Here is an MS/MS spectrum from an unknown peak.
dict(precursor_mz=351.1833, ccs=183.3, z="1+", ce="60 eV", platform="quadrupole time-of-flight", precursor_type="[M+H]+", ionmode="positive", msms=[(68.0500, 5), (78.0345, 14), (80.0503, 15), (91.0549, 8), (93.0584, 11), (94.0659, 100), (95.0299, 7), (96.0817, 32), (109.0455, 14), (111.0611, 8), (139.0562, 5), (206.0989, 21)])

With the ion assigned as [M+H]+, the free molecule has mass 351.1833 - 1.0073 = 350.1760.
Elemental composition C17H23FN4O3 (+1.7 ppm, RDBE 8), picked from 46 formulas within 10 ppm.
Top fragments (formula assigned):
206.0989 C12H13FNO+, loss of C5H11N3O2
111.0611 C7H8F+, loss of C10H16N4O3
109.0455 C7H6F+, loss of C10H18N4O3; fluorobenzyl
96.0817 C6H10N+, loss of C11H14FN3O3
95.0299 C6H4F+, loss of C11H20N4O3
Structural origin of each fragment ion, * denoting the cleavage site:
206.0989 *C1CC(*)N(CCOc2ccc(F)cc2)C1
95.0299 *c1ccc(F)cc1
The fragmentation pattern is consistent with CCn1c(C2CC(OC)CN2CCOc2ccc(F)cc2)n[nH]c1=O, formula C17H23FN4O3.
